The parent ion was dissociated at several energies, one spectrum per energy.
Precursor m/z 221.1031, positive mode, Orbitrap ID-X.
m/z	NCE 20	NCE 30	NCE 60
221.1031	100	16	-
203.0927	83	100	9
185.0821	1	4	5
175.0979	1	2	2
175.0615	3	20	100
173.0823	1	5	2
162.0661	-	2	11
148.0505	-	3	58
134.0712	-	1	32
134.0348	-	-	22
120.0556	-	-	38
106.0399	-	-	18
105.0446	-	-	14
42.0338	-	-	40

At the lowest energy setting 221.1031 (C10H13N4O2+) is the base peak; at the highest, 175.0615 (C8H7N4O+) is.
{"adduct": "[M+H]+", "formula": "C10H12N4O2", "smiles": "CCn1cc(-c2nn(C)cc2C(=O)O)cn1"}
